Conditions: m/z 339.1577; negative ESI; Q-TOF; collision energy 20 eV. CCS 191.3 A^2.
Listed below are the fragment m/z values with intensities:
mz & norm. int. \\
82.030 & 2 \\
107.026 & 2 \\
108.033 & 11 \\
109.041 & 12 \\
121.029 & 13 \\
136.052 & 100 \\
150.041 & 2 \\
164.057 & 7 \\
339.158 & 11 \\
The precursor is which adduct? [M-H]-. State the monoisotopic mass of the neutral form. 340.1648. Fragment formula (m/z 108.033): C3H2N5-. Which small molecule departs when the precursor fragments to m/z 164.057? C11H13NO. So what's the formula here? C17H20N6O2. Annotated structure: c1cc(NC(=O)Cn2nnc3c(cnn3C)c2=O)ccc1C(C)CC.
